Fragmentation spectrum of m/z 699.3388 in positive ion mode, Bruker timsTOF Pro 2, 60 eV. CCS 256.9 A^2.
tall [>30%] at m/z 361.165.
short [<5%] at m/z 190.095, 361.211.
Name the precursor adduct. [2M+Na]+
exact_mass_neutral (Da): 338.1743
What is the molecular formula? C19H22N4O2
Identify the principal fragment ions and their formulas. 361.165 C19H22N4NaO2+; 190.095 C8H13N3NaO+
Molecular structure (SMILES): Cc1cc(C)c2cc(C(=O)N3CCCC(c4noc(C)n4)C3)[nH]c2c1
